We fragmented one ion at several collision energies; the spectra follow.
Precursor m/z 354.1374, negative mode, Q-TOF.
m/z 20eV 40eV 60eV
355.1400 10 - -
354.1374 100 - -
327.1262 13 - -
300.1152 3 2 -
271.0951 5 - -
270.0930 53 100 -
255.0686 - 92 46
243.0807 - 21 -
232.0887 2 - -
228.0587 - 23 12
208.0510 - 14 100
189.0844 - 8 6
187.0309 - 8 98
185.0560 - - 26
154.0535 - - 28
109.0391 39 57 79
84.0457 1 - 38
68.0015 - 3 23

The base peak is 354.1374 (C18H17FN5O2-) when the collision energy is low and 208.0510 (C12H6N3O-) when it is high.
Anyone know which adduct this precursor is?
[M-H]-
Fragment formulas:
327.1262 C17H16FN4O2-; 228.0587 C12H7FN3O-; 208.0510 C12H6N3O-; 109.0391 C5H5N2O-; 68.0015 C2N2O-
Anyone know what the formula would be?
C18H18FN5O2
Annotated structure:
n1c(C)cc(C)n1-c1ccc(C(=O)NCc2nnc(C3CC3)o2)cc1F
